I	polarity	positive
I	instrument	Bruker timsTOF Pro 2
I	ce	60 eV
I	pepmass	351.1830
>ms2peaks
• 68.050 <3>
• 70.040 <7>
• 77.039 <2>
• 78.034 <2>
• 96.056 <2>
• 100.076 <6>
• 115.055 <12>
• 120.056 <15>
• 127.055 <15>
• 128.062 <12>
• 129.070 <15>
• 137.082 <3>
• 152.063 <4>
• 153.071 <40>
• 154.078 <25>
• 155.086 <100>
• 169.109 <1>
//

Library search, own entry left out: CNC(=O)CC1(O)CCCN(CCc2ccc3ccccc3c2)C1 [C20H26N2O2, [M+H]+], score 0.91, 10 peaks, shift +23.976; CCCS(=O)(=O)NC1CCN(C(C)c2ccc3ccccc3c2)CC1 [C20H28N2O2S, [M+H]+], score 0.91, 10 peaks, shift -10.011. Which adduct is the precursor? [M+H]+. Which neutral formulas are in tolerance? C12H24ClFN8O (+3.3 ppm), C20H22N4O2 (+4.1 ppm), C11H25F3N4O5 (-5.7 ppm), C15H23ClN8 (+6.6 ppm); 43 CHNOPSFCl formulas within 10 ppm. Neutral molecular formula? C20H22N4O2. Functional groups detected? amide; methoxy; benzene ring; pyrrolidine. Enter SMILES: c1c(C(C)C(=O)N2CC(OC)CC2c2ncn[nH]2)ccc2ccccc12. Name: 1-[(2S,4R)-4-methoxy-2-(1H-1,2,4-triazol-5-yl)pyrrolidin-1-yl]-2-(naphthalen-2-yl)propan-1-one.
